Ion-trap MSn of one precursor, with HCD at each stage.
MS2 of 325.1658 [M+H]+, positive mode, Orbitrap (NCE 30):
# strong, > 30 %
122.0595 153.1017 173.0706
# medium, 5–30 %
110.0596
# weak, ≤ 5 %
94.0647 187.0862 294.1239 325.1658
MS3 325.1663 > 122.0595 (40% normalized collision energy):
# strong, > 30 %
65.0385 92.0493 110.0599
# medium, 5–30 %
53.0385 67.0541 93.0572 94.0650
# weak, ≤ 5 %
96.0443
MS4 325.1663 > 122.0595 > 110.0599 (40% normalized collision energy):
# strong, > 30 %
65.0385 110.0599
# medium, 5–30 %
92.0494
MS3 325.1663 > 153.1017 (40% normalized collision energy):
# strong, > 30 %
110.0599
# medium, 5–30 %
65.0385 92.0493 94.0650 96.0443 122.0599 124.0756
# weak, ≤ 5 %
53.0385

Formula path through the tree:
C18H21N4O2+ -(C11H13N3O)-> C7H8NO+ -(C)-> C6H8NO+
C18H21N4O2+ -(C10H8N2O)-> C8H13N2O+
1. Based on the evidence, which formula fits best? C18H20N4O2
2. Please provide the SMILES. COc1ncccc1CN(C)C(=O)CCc1nc2ccccc2[nH]1
3. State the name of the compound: 3-(1H-1,3-BENZODIAZOL-2-YL)-N-[(2-METHOXYPYRIDIN-3-YL)METHYL]-N-METHYLPROPANAMIDE
